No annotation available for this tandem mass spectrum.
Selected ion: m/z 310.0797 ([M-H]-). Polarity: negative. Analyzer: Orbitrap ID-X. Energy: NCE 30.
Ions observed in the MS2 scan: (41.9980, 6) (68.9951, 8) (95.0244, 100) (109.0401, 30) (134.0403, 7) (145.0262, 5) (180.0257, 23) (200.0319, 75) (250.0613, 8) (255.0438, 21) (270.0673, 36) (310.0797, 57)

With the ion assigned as [M-H]-, the free molecule has mass 310.0797 + 1.0073 = 311.0870.
26 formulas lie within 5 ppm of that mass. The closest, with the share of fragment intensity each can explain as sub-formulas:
C11H13N5O6 +1.3 ppm, 74%
C14H12F3N3O2 -3.8 ppm, 80%
C9H18N3O7P -4.1 ppm, 75%
The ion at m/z 68.9951 discriminates the candidates: C14H12F3N3O2 gives CF3-, while C9H18N3O7P offers no subformula.
Consensus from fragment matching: C14H12F3N3O2 (-3.8 ppm error, RDBE 9).
Main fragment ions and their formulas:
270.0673 C14H9FN3O2-, loss of F2H2
255.0438 C13H6FN3O2-, loss of CH5F2
109.0401 C5H5N2O-, loss of C9H6F3NO
95.0244 C4H3N2O-, loss of C10H8F3NO
68.9951 CF3-, loss of C13H11N3O2
The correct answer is 2-METHOXY-N-{[2-(TRIFLUOROMETHYL)PHENYL]METHYL}PYRIMIDINE-5-CARBOXAMIDE, C14H12F3N3O2, SMILES COc1ncc(C(=O)NCc2ccccc2C(F)(F)F)cn1.
